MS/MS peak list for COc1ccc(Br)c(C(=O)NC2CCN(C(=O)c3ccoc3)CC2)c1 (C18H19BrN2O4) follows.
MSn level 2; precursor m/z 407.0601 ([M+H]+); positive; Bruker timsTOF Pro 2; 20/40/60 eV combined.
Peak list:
BIG PEAKS (30-100%) at m/z 95.0132 [C5H3O2+] / 212.9553 [C8H6BrO2+] / 407.0615 [C18H20BrN2O4+].
MID-SIZE PEAKS (5-30%) at m/z 78.0468 [C6H6+] / 84.0812 [C5H10N+] / 154.9497 [C6H4Br+] / 169.9369 [C6H3BrO+] / 178.0870 [C10H12NO2+] / 184.9604 [C7H6BrO+].
SMALL PEAKS (0-5%) at m/z 77.0390 [C6H5+].
